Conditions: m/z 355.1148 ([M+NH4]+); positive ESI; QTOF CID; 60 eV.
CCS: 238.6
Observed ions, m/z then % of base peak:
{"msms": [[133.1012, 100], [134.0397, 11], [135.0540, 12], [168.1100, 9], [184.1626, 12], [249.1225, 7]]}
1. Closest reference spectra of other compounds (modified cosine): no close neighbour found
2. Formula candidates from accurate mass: C16H19NO3S2 (+1.0 ppm), C13H21Cl2N3OS (+8.1 ppm), C11H17FN3O6P (-8.7 ppm); 79 CHNOPSFCl formulas within 10 ppm
3. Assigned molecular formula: C16H19NO3S2
4. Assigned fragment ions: 133.1012 C10H13+
5. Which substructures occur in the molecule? amide; sulfone; benzene ring; thiophene
6. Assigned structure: Cc1cc(C)c(CNC(=O)c2sccc2S(C)(=O)=O)c(C)c1
